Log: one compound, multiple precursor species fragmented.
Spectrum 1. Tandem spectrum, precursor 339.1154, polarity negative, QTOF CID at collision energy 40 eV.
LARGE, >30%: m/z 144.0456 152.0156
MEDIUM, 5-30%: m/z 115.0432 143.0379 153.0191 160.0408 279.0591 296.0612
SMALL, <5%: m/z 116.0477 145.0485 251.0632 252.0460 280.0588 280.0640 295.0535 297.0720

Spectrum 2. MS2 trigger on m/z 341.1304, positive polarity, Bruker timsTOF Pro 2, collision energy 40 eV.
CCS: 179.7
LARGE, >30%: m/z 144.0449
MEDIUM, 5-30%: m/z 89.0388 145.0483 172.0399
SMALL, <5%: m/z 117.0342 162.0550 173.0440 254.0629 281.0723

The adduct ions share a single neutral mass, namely 340.1227 from 339.1154 as [M-H]-, 340.1231 from 341.1304 as [M+H]+.
{"formula": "C19H17FN2O3", "fragments": "from the [M+H]+ precursor, 281.0723 C16H10FN2O2+, 144.0449 C9H6NO+", "smiles": "CC(C)Oc1ccc(F)cc1NC(=O)c1cc2ccccc2c(=O)[nH]1", "name": "N-[5-fluoro-2-(propan-2-yloxy)phenyl]-1-oxo-1,2-dihydroisoquinoline-3-carboxamide"}
